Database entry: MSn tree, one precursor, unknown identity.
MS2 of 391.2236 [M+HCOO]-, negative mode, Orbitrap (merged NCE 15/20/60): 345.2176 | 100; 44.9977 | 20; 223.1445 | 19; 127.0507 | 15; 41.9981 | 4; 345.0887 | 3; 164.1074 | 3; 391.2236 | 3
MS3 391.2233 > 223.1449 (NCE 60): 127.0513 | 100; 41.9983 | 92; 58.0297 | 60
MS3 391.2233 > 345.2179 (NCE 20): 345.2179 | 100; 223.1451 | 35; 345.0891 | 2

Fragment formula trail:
C21H31N2O5- -(C9H12O3)-> C12H19N2O2-
C21H31N2O5- -(CH2O2)-> C20H29N2O3-
Give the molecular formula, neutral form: C20H30N2O3
Write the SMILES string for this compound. C1C=CCCC(C(=O)NC2COCC2NC(=O)C2CCC=CCC2)C1
